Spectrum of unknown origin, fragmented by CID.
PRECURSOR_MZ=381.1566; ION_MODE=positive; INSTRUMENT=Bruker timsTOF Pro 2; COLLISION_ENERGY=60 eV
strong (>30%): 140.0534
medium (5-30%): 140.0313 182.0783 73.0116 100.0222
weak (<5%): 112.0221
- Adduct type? [M+H]+
- Monoisotopic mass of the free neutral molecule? 380.1482
- Which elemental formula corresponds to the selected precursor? C18H23F2N4OS+
- Assign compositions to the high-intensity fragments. 182.0783 C10H10F2N+, 140.0534 C7H10NS+, 140.0313 C7H4F2N+
- Annotate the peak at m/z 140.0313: C7H4F2N+
- Loss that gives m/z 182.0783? C8H13N3OS
- Based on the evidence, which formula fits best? C18H22F2N4OS
- how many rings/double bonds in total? 9
- What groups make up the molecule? aniline nitrogen; urea; benzene ring; pyrrolidine; thiazole; aryl fluoride
- Resolved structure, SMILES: Cc1cnc(C(C)(C)NC(=O)NC2CCN(c3c(F)cccc3F)C2)s1
